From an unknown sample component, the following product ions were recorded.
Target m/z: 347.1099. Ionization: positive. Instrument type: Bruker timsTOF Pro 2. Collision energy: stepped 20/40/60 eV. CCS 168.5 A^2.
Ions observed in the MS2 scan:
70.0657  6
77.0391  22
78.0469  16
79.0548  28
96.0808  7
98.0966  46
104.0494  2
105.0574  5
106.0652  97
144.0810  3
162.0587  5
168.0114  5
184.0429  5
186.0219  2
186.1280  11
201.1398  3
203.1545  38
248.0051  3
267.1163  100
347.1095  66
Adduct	[M+H]+
Formula	C14H22N2O4S2
Smiles	CS(=O)(=O)Cc1cccc(NS(=O)(=O)N2CCCCCC2)c1
